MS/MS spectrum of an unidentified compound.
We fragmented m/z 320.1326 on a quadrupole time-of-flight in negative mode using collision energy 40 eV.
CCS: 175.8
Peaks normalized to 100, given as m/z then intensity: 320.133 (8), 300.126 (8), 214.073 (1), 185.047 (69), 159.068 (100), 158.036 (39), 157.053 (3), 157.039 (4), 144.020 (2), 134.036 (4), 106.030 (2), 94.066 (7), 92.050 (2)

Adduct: [M-H]-
Neutral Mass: 321.1401
Precursor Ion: C15H16F2N5O-
Formula: C15H17F2N5O
Rdbe: 9
Groups: urea, pyridine, piperidine, pyrazole
Smiles: n1(-c2ccc(NC(=O)N3CCC(F)(F)C(C)C3)cn2)cccn1
Name: 4,4-difluoro-3-methyl-N-[6-(1H-pyrazol-1-yl)pyridin-3-yl]piperidine-1-carboxamide
